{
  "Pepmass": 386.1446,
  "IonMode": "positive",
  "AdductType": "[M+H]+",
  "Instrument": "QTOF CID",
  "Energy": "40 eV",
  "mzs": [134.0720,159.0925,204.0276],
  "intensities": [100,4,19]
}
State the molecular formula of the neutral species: C16H18F3N5O3. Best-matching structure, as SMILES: COCc1nc2n(n1)CC(NC(=O)c1cccnc1OCC(F)(F)F)CC2.
